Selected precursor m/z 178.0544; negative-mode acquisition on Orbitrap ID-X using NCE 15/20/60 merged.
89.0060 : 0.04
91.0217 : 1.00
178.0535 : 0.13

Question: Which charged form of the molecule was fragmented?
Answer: [M-H]-
Question: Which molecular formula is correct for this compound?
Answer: C6H13NO3S
Question: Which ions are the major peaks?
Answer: 91.0217 C3H7OS-, 89.0060 C3H5OS-
Question: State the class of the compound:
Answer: Amino acids, peptides, and analogues
Question: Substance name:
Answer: Fudosteine
Question: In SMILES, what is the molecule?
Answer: C(CO)CSCC(N)C(=O)O
